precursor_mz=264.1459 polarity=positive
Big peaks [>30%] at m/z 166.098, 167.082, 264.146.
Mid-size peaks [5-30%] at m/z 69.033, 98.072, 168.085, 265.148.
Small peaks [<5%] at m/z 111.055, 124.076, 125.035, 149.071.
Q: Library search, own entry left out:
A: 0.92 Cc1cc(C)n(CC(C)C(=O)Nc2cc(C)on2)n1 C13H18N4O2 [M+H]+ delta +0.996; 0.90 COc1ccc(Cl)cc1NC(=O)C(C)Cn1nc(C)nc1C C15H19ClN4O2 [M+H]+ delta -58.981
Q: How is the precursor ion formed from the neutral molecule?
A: [M+H]+
Q: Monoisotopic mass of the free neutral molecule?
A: 263.1382
Q: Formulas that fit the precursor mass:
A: C12H17N5O2 (+1.5 ppm), C9H18FN5O3 (-2.8 ppm), C10H22N3O3P (-4.8 ppm), C11H22ClN3O2 (-5.4 ppm), C11H21NO6 (+6.6 ppm); 8 CHNOPSFCl formulas within 10 ppm
Q: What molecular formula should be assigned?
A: C12H17N5O2
Q: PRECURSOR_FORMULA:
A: C12H18N5O2+
Q: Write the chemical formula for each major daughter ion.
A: 167.082 C8H11N2O2+; 166.098 C8H12N3O+; 111.055 C5H7N2O+; 98.072 C4H8N3+; 69.033 C4H5O+
Q: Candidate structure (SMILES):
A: Cc1nc(C)n(CC(C)C(=O)Nc2cc(C)on2)n1
Q: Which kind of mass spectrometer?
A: Bruker timsTOF Pro 2
Q: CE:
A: 20 eV
Q: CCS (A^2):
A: 159.1
